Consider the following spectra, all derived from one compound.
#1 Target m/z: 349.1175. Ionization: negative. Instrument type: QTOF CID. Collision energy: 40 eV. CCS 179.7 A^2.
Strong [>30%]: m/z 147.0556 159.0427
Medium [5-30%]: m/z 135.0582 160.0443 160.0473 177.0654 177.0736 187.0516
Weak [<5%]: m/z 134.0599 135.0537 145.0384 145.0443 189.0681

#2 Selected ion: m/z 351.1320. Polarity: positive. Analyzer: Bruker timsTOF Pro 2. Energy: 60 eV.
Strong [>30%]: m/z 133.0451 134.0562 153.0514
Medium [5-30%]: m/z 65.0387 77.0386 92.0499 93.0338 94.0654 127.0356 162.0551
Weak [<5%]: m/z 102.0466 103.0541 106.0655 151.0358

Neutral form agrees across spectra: 350.1248 from 349.1175 as [M-H]-; 350.1247 from 351.1320 as [M+H]+.
1. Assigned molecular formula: C18H17F3N2O2
2. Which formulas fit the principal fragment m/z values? from the [M-H]- precursor, 187.0516 C10H7N2O2-, 159.0427 C8H6F3-, 147.0556 C8H7N2O-, 134.0599 C8H8NO-
3. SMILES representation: CC(=O)Nc1cccc(C(=O)NCCc2ccc(C(F)(F)F)cc2)c1
